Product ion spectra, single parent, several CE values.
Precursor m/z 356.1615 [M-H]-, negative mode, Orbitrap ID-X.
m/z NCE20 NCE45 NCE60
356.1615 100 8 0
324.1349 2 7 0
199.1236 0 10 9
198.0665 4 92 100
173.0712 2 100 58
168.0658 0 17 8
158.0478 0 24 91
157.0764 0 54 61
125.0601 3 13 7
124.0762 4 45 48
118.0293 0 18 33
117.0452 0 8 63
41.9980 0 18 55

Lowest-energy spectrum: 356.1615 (C19H22N3O4-) on top. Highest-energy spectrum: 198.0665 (C11H8N3O-) on top.
fragments	198.0665 C11H8N3O-, 173.0712 C10H9N2O-, 168.0658 C8H10NO3-, 158.0478 C9H6N2O-, 157.0764 C10H9N2-, 125.0601 C7H9O2-, 124.0762 C7H10NO-, 41.9980 CNO-
formula	C19H23N3O4
smiles	COc1ccccc1-c1nn(C)cc1C(=O)NC1CCC(C(=O)O)CC1
name	4-[3-(2-methoxyphenyl)-1-methyl-1H-pyrazole-4-amido]cyclohexane-1-carboxylic acid
